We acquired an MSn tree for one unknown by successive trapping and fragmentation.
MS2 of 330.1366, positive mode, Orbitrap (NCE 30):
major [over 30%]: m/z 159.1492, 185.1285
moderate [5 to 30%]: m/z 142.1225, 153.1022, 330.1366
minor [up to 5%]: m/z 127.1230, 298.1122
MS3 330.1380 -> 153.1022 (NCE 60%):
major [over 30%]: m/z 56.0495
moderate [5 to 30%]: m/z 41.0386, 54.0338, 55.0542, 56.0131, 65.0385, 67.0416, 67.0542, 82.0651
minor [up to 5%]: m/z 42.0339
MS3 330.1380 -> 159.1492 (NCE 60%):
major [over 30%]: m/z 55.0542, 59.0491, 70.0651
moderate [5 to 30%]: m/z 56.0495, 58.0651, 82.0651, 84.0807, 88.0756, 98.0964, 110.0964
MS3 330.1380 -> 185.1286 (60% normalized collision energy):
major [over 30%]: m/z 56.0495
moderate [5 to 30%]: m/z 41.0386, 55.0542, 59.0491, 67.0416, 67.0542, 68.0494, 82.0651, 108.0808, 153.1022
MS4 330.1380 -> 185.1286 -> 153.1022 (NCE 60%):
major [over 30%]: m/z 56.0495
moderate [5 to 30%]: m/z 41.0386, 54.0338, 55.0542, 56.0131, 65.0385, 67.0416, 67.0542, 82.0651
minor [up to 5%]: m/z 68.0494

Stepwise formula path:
C15H22ClFN3O2+ -(C7H9ClFNO)-> C8H13N2O+
C15H22ClFN3O2+ -(C7H3ClFNO)-> C8H19N2O+
C15H22ClFN3O2+ -(C6H5ClFN)-> C9H17N2O2+ -(CH4O)-> C8H13N2O+
1. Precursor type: [M+H]+
2. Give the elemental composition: C15H21ClFN3O2
3. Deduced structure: COCCN1CCC(CNC(=O)Nc2ccc(F)c(Cl)c2)C1
